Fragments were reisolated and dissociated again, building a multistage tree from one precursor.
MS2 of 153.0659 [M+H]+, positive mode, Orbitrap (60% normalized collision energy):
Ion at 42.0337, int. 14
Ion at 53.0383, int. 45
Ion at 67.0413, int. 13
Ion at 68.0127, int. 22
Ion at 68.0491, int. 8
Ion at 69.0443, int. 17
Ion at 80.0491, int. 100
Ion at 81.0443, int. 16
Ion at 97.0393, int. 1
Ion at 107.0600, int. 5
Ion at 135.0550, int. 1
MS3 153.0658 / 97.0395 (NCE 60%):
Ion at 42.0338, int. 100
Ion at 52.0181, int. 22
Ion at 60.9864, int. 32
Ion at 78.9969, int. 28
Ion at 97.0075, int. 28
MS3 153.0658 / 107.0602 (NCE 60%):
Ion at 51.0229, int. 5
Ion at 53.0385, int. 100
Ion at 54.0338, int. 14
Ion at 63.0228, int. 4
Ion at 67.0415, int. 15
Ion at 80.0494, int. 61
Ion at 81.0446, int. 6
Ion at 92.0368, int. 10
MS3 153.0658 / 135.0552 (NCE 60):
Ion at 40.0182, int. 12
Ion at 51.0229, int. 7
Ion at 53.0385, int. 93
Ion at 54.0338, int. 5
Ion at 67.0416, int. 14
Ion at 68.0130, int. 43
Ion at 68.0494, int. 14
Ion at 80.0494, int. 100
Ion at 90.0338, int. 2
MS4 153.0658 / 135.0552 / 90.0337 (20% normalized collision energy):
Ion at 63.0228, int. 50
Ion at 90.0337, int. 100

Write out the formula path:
C7H9N2O2+, minus C3H4O gives C4H5N2O+
C7H9N2O2+, minus CH2O2 gives C6H7N2+
C7H9N2O2+, minus H2O gives C7H7N2O+, minus CH3NO gives C6H4N+
1. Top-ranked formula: C7H8N2O2
2. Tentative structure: O=C(O)c1cn[nH]c1C1CC1
